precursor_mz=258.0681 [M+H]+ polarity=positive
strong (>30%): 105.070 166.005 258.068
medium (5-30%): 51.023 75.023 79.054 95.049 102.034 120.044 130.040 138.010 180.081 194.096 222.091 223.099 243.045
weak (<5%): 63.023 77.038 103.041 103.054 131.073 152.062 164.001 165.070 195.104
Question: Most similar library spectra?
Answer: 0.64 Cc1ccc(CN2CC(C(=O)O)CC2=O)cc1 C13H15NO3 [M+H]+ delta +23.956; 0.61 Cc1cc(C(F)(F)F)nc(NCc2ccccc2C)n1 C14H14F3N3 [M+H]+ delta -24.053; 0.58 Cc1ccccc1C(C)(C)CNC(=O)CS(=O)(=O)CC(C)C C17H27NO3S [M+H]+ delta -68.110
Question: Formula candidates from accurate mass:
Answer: C15H12ClNO (+0.3 ppm), C10H9F2N3O3 (-1.5 ppm), C11H13FNO3P (-3.4 ppm); 11 CHNOPSFCl formulas within 5 ppm
Question: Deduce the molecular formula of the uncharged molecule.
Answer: C15H12ClNO
Question: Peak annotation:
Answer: 243.045 C14H10ClNO+, 223.099 C15H13NO+, 194.096 C14H12N+, 166.005 C8H5ClNO+, 138.010 C7H5ClN+
Question: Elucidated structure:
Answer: Cc1ccc(C2=Nc3ccc(Cl)cc3OC2)cc1
Question: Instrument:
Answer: Orbitrap ID-X, MSn scans merged into one pseudo-MS2
Question: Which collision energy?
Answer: stepped or merged NCE 20/40/45/60
